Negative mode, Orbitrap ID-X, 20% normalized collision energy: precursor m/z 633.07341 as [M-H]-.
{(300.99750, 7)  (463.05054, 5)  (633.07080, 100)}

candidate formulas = C27H22O18 (+0.1 ppm), C22H20Cl2F4N10O2S (+0.4 ppm), C23H23N8O8PS2 (-1.7 ppm), C20H21F6N6O7PS (-4.3 ppm), C32H21ClF2N2O6S (+4.7 ppm); 647 CHNOPSFCl formulas within 5 ppm
formula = C27H22O18
precursor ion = C27H21O18-
fragments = 463.05054 C20H15O13-
rdbe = 17
name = Corilagin
smiles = O=C1OC2C(O)C(COC(=O)c3cc(O)c(O)c(O)c3-c3c1cc(O)c(O)c3O)OC(OC(=O)c1cc(O)c(O)c(O)c1)C2O
reported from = Geranium thunbergii, Punica granatum and 44 more
